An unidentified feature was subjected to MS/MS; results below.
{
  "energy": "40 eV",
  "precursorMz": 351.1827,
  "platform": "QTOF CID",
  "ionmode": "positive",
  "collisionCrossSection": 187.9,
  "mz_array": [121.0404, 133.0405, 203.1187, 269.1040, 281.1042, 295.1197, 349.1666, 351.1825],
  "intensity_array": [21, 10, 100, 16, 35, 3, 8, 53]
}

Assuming [M+H]+, what neutral mass results? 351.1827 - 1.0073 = 350.1754 Da.
Formula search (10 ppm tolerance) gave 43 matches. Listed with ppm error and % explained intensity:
C14H28Cl2N6 +0.5 ppm, 100%
C20H22N4O2 +3.3 ppm, 100%
C15H23ClN8 +5.7 ppm, 100%
Coverage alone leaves C20H22N4O2 and C14H28Cl2N6 tied. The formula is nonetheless C20H22N4O2 (+3.3 ppm, RDBE 12).
MS2 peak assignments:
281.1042 C15H13N4O2+, loss of C5H10
269.1040 C14H13N4O2+, loss of C6H10
203.1187 C12H15N2O+, loss of C8H8N2O
133.0405 C7H5N2O+, loss of C13H18N2O
121.0404 C6H5N2O+, loss of C14H18N2O
Annotated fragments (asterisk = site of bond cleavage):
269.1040 *N(*)c1ccc(C(=O)Nc2ccc3c(c2)C(=O)NC3)cn1
203.1187 *C(=O)c1ccc(N2CCCCCC2)nc1
121.0404 *NC(=O)c1ccc(*)nc1
These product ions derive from O=C(Nc1ccc2c(c1)C(=O)NC2)c1ccc(N2CCCCCC2)nc1, molecular formula C20H22N4O2.
